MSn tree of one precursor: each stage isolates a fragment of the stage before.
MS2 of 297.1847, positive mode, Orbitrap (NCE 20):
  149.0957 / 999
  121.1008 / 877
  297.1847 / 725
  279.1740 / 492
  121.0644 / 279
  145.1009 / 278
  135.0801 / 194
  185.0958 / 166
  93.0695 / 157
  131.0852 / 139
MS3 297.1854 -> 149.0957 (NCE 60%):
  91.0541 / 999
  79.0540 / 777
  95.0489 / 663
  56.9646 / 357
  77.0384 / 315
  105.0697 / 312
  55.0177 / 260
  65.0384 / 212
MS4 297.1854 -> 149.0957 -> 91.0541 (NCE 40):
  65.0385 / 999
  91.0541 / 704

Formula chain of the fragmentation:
C20H25O2+ -(C10H12O)-> C10H13O+ -(C3H6O)-> C7H7+
Precursor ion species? [M+H]+. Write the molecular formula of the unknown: C20H24O2. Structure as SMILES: C=C1CC2C(CCC3(C)C(=O)CCC23)C2(C)C=CC(=O)C=C12. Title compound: Exemestane.
